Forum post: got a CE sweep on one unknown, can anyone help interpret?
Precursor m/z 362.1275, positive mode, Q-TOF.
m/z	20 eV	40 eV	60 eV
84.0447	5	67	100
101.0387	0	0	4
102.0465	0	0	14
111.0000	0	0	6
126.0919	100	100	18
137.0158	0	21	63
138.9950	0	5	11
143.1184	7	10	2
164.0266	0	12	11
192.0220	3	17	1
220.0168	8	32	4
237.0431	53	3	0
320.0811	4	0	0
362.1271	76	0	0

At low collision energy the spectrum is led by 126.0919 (C7H12NO+); at high energy, 84.0447 (C4H6NO+) takes over.
Adduct	[M+H]+
Fragments	237.0431 C11H10ClN2O2+, 220.0168 C11H7ClNO2+, 192.0220 C10H7ClNO+, 164.0266 C9H7ClN+, 143.1184 C7H15N2O+, 126.0919 C7H12NO+, 84.0447 C4H6NO+
Formula	C18H20ClN3O3
Smiles	CC(C)N1CC(NC(=O)Cc2coc(-c3ccc(Cl)cc3)n2)CC1=O
